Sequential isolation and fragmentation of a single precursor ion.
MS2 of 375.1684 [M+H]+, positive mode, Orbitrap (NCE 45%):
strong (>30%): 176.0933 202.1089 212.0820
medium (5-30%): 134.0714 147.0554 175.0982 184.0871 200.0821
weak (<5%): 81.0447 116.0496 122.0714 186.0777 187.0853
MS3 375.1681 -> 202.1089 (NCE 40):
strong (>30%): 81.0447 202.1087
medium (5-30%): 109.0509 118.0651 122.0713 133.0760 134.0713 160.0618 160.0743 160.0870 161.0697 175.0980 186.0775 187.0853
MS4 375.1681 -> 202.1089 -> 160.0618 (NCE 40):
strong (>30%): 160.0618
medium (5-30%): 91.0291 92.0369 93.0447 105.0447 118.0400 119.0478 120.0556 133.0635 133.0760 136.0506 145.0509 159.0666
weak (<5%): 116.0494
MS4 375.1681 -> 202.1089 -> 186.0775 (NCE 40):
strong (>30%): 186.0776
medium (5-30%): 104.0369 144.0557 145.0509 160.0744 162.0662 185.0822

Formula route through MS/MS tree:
C19H19N8O+ -(C9H7N3O)-> C10H12N5+ -(C3H6)-> C7H6N5+
C19H19N8O+ -(C9H7N3O)-> C10H12N5+ -(CH4)-> C9H8N5+
Question: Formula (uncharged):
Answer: C19H18N8O
Question: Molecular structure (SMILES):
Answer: Cc1nc2ncnn2c(N2CC(n3nc(-c4ccncc4)ccc3=O)C2)c1C
